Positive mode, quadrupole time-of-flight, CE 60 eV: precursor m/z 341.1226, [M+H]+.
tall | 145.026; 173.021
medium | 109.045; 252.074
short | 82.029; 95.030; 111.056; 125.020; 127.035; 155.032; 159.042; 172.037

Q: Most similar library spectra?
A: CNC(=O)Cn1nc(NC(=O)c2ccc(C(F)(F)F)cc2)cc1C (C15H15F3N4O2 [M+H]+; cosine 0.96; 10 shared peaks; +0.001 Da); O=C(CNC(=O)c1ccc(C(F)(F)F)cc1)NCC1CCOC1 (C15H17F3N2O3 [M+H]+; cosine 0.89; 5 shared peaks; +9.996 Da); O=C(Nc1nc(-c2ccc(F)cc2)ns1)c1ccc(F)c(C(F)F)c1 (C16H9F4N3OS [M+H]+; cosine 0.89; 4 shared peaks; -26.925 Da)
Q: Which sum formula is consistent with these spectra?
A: C15H15F3N4O2
Q: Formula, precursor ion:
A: C15H16F3N4O2+
Q: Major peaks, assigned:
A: 252.074 C12H9F3N3+, 173.021 C8H4F3O+, 172.037 C8H5F3N+, 145.026 C7H4F3+, 125.020 C7H3F2+, 109.045 C7H6F+
Q: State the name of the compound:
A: 4-(difluoromethyl)-3-fluoro-N-{5-methyl-1-[(methylcarbamoyl)methyl]-1H-pyrazol-3-yl}benzamide
Q: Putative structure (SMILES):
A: CNC(=O)Cn1nc(NC(=O)c2ccc(C(F)F)c(F)c2)cc1C
